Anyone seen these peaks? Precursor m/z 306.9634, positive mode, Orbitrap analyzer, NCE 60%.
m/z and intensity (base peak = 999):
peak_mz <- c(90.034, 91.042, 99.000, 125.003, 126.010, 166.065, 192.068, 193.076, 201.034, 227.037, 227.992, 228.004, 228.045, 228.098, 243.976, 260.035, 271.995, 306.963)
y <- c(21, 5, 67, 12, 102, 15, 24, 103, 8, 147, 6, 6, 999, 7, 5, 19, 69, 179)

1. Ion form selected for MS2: [M+H]+
2. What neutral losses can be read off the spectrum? Br (a bromine radical) to 228.045, BrH (hydrogen bromide) to 227.037
3. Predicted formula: C13H8BrClN2
4. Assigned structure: Clc1ccc2nc(-c3cccc(Br)c3)[nH]c2c1
